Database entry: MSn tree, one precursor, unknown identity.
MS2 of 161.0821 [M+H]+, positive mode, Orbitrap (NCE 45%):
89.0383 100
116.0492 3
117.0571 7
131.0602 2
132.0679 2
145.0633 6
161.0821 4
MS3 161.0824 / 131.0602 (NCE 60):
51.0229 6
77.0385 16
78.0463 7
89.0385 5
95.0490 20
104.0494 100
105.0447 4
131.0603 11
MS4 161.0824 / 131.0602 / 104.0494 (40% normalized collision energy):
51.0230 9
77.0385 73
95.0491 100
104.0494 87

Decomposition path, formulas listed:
C8H9N4+, minus H2N2 gives C8H7N2+, minus CHN gives C7H6N+
Q: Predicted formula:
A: C8H8N4
Q: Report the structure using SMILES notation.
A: NNc1nncc2ccccc12
Q: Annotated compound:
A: hydralazine
Q: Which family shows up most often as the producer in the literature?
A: Asteraceae
